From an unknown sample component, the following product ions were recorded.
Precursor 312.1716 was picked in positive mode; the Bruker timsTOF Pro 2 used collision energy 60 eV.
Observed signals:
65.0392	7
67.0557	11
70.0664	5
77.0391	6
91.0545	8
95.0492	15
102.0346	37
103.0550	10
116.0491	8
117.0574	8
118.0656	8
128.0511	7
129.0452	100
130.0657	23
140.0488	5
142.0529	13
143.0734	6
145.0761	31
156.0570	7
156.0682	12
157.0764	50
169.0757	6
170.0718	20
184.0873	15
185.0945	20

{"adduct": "[M+H-H2O]+", "neutral_mass": "329.1739", "precursor_ion": "C18H22N3O2+", "fragments": "157.0764 C10H9N2+, 129.0452 C8H5N2+, 102.0346 C7H4N+", "formula": "C18H23N3O3", "rdbe": "9", "groups": "ester, methoxy, tertiary amine, pyridine, morpholine, imidazole", "smiles": "C(=O)(OC)c1cccn2cc(CN3CCOCC3C3CCC3)nc12"}
